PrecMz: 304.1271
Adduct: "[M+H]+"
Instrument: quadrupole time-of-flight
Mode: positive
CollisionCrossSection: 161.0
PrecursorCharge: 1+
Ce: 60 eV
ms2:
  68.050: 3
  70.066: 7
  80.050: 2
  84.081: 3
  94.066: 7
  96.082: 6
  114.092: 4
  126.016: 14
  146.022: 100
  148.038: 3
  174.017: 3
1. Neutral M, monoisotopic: 303.1195
2. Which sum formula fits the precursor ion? C13H17F3N3O2+
3. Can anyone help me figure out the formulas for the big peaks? 146.022 C6H3F3N+; 114.092 C6H12NO+; 96.082 C6H10N+; 70.066 C4H8N+; 68.050 C4H6N+
4. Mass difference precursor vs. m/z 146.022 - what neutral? C7H14N2O2
5. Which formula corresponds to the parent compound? C13H16F3N3O2
6. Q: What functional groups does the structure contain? amide, secondary amine, pyridine, trifluoromethyl
7. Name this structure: N-[(1,4-oxazepan-2-yl)methyl]-3-(trifluoromethyl)pyridine-2-carboxamide
8. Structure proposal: O=C(NCC1CNCCCO1)c1ncccc1C(F)(F)F
